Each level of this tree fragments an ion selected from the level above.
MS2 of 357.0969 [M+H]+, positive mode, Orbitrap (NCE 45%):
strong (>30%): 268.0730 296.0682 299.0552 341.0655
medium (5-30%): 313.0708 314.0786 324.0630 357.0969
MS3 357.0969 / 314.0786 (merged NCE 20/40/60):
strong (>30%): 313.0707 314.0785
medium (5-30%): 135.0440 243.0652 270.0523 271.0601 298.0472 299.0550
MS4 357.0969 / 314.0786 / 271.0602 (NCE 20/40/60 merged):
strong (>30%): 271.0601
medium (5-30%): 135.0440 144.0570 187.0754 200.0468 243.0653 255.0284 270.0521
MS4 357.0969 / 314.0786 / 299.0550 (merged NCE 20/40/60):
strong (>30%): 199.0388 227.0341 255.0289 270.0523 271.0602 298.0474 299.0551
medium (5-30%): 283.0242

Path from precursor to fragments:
C19H17O7+, minus C2H3O gives C17H14O6+, minus C2H3O gives C15H11O5+
C19H17O7+, minus C2H3O gives C17H14O6+, minus CH3 gives C16H11O6+
{"formula": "C19H16O7", "smiles": "COc1ccc(-c2oc3cc4c(c(OC)c3c(=O)c2OC)OCO4)cc1"}
